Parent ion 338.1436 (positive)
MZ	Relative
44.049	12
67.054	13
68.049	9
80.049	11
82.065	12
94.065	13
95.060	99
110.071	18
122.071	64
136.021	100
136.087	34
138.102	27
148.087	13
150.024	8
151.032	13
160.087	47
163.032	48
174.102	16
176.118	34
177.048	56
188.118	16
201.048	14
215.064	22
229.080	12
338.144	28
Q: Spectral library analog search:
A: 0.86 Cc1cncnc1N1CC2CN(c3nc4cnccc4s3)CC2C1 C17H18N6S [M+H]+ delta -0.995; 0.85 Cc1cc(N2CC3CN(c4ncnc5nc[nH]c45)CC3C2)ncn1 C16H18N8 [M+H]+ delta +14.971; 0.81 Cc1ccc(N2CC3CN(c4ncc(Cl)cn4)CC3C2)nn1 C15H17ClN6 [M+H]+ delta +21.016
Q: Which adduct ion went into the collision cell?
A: [M+H]+
Q: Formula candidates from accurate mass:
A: C18H19N5S (+0.6 ppm), C14H24FNO5S (+1.2 ppm), C16H21FN3O2P (+2.3 ppm), C7H19ClF3N9O (+3.0 ppm), C16H26Cl2FNO (-3.6 ppm); 25 CHNOPSFCl formulas within 5 ppm
Q: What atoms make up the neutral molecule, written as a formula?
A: C18H19N5S
Q: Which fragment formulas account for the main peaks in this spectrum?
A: 136.021 C7H6NS+, 122.071 C6H8N3+, 95.060 C5H7N2+
Q: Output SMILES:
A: Cc1ccc(N2CC3CN(c4nc5ccccc5s4)CC3C2)nn1
Q: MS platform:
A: Orbitrap ID-X
Q: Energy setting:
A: NCE 60
